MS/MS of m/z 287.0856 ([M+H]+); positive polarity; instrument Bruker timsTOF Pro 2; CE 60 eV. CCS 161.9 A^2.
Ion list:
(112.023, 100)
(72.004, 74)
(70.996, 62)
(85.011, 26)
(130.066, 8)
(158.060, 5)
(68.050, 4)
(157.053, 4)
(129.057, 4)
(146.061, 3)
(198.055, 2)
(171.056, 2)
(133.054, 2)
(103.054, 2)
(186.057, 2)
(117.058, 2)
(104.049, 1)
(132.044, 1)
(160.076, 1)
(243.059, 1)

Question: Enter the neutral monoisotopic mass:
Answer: 286.0776
Question: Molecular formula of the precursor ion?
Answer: C15H15N2O2S+
Question: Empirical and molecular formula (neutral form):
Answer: C15H14N2O2S
Question: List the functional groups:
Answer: methoxy; benzene ring; pyridine; thiazole
Question: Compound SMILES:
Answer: COc1ccc2c(OCc3nc(C)cs3)ccnc2c1
